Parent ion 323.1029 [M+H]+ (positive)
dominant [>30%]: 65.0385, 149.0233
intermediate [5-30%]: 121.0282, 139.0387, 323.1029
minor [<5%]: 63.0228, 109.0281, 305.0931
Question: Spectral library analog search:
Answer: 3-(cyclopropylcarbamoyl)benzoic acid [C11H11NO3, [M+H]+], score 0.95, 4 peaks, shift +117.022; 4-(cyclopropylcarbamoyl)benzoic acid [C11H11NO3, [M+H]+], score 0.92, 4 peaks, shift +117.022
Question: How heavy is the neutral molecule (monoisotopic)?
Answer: 322.0954
Question: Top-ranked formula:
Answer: C18H14N2O4
Question: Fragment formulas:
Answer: 149.0233 C8H5O3+, 121.0282 C7H5O2+, 65.0385 C5H5+
Question: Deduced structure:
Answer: O=C(NCc1cc(-c2ccccc2)on1)c1ccc2c(c1)OCO2
Question: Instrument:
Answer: Orbitrap ID-X, MSn scans merged into one pseudo-MS2
Question: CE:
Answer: NCE 15/20/40/60 merged
